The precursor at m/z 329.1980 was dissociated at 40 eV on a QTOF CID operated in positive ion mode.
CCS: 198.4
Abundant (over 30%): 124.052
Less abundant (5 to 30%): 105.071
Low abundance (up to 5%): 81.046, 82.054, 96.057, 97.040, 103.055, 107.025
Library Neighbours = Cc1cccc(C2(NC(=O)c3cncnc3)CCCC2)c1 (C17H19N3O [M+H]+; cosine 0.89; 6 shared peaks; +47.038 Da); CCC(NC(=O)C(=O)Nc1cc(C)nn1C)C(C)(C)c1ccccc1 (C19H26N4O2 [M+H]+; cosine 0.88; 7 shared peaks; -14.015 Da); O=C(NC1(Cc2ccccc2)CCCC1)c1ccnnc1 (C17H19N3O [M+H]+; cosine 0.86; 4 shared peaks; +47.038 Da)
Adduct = [M+H]+
Neutral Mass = 328.1899
Formula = C18H24N4O2
Groups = amide, benzene ring, pyrazole
Smiles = Cc1ccccc1C(CC(C)C)NC(=O)C(=O)Nc1cnn(C)c1
